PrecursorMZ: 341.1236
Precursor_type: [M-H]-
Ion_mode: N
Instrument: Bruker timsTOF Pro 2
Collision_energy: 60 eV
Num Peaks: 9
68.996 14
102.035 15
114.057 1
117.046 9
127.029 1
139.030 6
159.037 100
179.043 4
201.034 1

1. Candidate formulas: C15H17F3N4O2 (+1.5 ppm), C11H24FN4O3PS (+5.3 ppm), C15H29Cl2O2P (+7.8 ppm); 68 CHNOPSFCl formulas within 10 ppm
2. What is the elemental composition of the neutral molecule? C15H17F3N4O2
3. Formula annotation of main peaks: 139.030 C9H3N2-, 68.996 CF3-
4. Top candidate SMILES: CC(C)(CO)NC(=O)Nc1cnn(-c2ccccc2)c1C(F)(F)F
5. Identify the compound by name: 3-(1-hydroxy-2-methylpropan-2-yl)-1-[1-phenyl-5-(trifluoromethyl)-1H-pyrazol-4-yl]urea
